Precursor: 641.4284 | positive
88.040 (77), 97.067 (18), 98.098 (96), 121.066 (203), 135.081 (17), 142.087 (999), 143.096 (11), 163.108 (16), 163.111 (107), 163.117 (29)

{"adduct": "[2M+H]+", "neutral_mass": "320.2100", "formula": "C18H28N2O3", "fragments": "163.111 C11H15O+, 142.087 C7H12NO2+, 121.066 C8H9O+, 98.098 C6H12N+", "smiles": "CCCOc1ccc(CNC(=O)N2CCCC(CO)C2)c(C)c1", "instrument": "Bruker timsTOF Pro 2", "collision_energy": "60 eV", "ccs": "262.4"}
